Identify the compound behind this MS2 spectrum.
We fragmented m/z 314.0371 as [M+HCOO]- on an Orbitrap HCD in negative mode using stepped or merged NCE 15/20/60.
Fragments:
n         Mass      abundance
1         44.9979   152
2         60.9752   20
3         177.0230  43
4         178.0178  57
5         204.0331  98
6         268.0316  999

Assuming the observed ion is [M+HCOO]-, M is 314.0371 - 44.9982 = 269.0389 Da.
16 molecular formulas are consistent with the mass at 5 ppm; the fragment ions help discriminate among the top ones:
C11H12ClN3OS -0.2 ppm, 100%
C10H12N3O2PS +0.4 ppm, 100%
C8H15NO5S2 -1.0 ppm, 100%
C6H9F2N5O3S -1.9 ppm, 100%
C9H8FN5O2S +2.3 ppm, 100%
The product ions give C11H12ClN3OS and C8H15NO5S2 the same support; formula: C11H12ClN3OS (-0.2 ppm, RDBE 7).
Explained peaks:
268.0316 C11H11ClN3OS-, loss of formic acid from the adduct (CH2O2)
204.0331 C10H7ClN3-, loss of C2H6O3S
178.0178 C8H5ClN3-, loss of C4H8O3S
177.0230 C9H6ClN2-, loss of C3H7NO3S
Product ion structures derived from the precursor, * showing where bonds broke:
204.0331 *CCNc1ccc2cc(Cl)cnc2n1
178.0178 *Nc1ccc2cc(Cl)cnc2n1
Structure: C[S+]([O-])CCNc1ccc2cc(Cl)cnc2n1 (C11H12ClN3OS).
